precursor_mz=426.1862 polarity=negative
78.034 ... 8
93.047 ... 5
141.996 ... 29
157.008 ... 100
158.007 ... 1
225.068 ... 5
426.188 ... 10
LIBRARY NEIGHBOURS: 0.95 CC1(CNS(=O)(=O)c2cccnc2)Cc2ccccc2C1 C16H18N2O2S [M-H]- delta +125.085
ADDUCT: [M-H]-
NEUTRAL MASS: 427.1930
FORMULA: C23H29N3O3S
FRAGMENTS: 157.008 C5H5N2O2S-; 141.996 C5H4NO2S-; 78.034 C5H4N-
SMILES: CC(NC(=O)C1CCN(S(=O)(=O)c2cccnc2)CC1)c1ccc2c(c1)CCCC2
INSTRUMENT: Bruker timsTOF Pro 2
COLLISION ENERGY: 40 eV
CCS: 201.1
